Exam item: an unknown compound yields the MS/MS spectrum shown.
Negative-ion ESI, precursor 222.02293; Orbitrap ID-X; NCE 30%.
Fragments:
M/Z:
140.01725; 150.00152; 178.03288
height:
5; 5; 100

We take [M-H]-, so the intact neutral weighs 222.02293 + 1.0073 = 223.0302 Da.
The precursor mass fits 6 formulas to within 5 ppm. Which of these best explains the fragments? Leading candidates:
C10H9NO3S -0.5 ppm, 100%
C8H11F2NS2 +0.5 ppm, 0%
C5H10ClN5OS +3.4 ppm, 9%
Unlike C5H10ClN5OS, C10H9NO3S can explain m/z 178.03288, namely as C9H8NOS-.
Best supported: C10H9NO3S, mass error -0.5 ppm, RDBE 7.
Identify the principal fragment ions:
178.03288 C9H8NOS-, loss of carbon dioxide (CO2)
150.00152 C7H4NOS-, loss of C3H4O2
140.01725 C6H6NOS-, loss of C4H2O2
Substructures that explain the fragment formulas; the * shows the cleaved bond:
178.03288 *c1ccc2c(c1)NC(=O)CCS2
Assigned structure O=C1CCSc2ccc(C(=O)O)cc2N1; molecular formula C10H9NO3S.
